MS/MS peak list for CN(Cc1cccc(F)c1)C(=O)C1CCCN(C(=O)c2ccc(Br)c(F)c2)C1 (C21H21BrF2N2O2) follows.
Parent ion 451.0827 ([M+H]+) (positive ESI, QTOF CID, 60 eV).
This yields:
<peaks>
109.046 = 12
172.940 = 27
200.935 = 100 (C7H3BrFO+)
</peaks>
Collision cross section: 199.2
